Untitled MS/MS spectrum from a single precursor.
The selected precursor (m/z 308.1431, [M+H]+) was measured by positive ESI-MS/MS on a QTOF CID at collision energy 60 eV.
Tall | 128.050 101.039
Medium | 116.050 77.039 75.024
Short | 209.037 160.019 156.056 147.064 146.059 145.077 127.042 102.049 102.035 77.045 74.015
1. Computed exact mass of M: 307.1354
2. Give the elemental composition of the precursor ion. C15H22N3O2S+
3. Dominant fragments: 209.037 C9H9N2O2S+; 128.050 C9H6N+; 77.039 C6H5+
4. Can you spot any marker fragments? 77.039 = phenyl
5. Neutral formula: C15H21N3O2S
6. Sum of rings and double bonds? 7
7. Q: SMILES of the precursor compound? CCC(N)(CC)CNS(=O)(=O)c1cccc2cnccc12
8. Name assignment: N-(2-amino-2-ethylbutyl)isoquinoline-5-sulfonamide
